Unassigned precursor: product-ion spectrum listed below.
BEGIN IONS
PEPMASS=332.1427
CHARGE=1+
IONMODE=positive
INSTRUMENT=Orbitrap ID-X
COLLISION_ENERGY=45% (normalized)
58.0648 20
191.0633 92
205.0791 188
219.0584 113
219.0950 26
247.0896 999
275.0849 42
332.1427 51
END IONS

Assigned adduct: [M+H]+. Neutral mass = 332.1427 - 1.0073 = 331.1354 Da.
Formula: C17H21N3O2S, -0.1 ppm, RDBE 9 (one of 25 candidates at 5 ppm).
Annotated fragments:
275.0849 C14H15N2O2S+, loss of C3H7N
247.0896 C13H15N2OS+, loss of C4H7NO
219.0584 C11H11N2OS+, loss of C6H11NO
205.0791 C11H13N2S+, loss of C6H9NO2
191.0633 C10H11N2S+, loss of C7H11NO2
Fragment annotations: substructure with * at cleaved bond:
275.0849 *C(=O)C1CN(c2nc3c(CC)cccc3s2)CCO1
247.0896 *C1CN(c2nc3c(CC)cccc3s2)CCO1
Final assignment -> N-cyclopropyl-4-(4-ethyl-1,3-benzothiazol-2-yl)morpholine-2-carboxamide, C17H21N3O2S, CCc1cccc2sc(N3CCOC(C(=O)NC4CC4)C3)nc12
